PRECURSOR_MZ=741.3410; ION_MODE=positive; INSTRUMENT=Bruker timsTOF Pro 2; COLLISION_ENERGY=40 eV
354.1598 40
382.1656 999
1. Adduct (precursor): [2M+Na]+
2. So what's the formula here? C18H22FN5O2
3. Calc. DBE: 10
